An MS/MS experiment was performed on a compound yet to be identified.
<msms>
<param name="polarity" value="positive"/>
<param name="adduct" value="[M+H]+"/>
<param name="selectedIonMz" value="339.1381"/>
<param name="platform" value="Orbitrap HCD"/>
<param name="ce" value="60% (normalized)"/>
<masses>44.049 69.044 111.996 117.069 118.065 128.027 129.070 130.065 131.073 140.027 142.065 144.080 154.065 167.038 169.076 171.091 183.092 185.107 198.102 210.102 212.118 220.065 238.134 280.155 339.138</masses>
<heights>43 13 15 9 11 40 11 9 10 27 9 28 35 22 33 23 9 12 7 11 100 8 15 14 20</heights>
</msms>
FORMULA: C17H18N6S
GROUPS: benzene ring, piperazine
SMILES: Cc1ccccc1-c1ccc(N2CCN(c3cnsn3)CC2)nn1
